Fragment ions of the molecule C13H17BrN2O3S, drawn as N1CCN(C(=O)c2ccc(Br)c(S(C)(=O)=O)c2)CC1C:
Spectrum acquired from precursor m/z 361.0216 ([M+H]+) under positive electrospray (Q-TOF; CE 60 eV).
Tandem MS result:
Product m/z | Relative | assignment
---: | ---: | ---:
78.0470 | 235 | 
97.0110 | 358 | 
103.0181 | 438 | 
146.0606 | 374 | 
153.9419 | 431 | C6H3Br+
169.9375 | 377 | 
181.9370 | 1000 | C7H3BrO+
186.0911 | 246 | C12H12NO+
186.9397 | 221 | 
200.9010 | 592 | C6H2BrOS+
215.9244 | 540 | C7H5BrOS+
260.9219 | 847 | C8H6BrO3S+
